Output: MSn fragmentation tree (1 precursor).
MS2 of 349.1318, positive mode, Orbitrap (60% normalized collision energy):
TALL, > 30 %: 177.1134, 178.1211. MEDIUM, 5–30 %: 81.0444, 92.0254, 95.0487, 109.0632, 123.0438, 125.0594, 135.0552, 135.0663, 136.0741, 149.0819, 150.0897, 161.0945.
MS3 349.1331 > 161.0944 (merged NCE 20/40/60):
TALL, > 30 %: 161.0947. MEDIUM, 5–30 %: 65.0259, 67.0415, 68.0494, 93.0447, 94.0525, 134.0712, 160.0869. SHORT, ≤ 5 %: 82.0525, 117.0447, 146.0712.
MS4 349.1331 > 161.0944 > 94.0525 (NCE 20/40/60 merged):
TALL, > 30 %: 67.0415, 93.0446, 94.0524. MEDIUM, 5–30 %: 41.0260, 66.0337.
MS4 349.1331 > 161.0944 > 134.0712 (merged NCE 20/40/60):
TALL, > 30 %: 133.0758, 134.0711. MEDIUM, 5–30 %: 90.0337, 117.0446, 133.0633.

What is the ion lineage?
C16H21N4O3S+ -(C7H10NO3S)-> C9H11N3+ -(C4H5N)-> C5H6N2+
C16H21N4O3S+ -(C7H10NO3S)-> C9H11N3+ -(C2H3)-> C7H8N3+
{"adduct": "[M+H]+", "formula": "C16H20N4O3S", "smiles": "COc1ccc(S(=O)(=O)NCc2ccnc(N3CCCC3)n2)cc1"}
